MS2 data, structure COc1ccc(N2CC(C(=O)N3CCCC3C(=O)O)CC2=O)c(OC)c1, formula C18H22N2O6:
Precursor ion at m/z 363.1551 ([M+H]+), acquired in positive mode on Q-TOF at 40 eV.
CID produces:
m/z          Int.
=========================
166.087      100
151.063      66
150.055      11
109.077      8
136.040      5
133.053      4
123.068      4
198.076      4
Collision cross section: 183.7
